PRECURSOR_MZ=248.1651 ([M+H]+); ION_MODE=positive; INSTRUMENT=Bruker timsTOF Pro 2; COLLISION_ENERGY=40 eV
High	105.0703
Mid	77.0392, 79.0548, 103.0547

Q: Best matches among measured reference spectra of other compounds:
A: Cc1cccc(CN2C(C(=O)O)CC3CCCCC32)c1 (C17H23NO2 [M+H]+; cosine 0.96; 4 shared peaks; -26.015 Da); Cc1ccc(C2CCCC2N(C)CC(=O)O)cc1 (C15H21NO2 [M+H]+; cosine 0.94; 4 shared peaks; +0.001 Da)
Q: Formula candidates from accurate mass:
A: C8H21N7S (-0.4 ppm), C12H22FNO3 (-2.2 ppm), C15H21NO2 (+2.4 ppm), C10H22ClN5 (+5.9 ppm), C8H18FN7O (+8.6 ppm)
Q: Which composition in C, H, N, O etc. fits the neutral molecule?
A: C15H21NO2
Q: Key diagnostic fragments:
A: 77.0392 = phenyl
Q: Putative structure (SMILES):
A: Cc1ccccc1CN1C(C)CCCC1C(=O)O
